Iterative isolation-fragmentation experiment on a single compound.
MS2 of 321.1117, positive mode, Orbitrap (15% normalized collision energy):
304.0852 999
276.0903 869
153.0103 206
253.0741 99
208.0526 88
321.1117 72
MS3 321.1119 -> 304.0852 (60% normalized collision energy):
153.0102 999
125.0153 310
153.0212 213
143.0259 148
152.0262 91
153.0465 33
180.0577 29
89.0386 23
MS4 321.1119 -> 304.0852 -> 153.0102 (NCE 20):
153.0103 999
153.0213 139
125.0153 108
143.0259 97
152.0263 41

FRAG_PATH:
C15H18ClN4O2+ -(H3N)-> C15H15ClN3O2+ -(C7H9N3O)-> C8H6ClO+
Adduct: [M+H]+
Formula: C15H17ClN4O2
Smiles: Cc1cc(C(=O)NC(C)(Cn2cccn2)C(N)=O)ccc1Cl
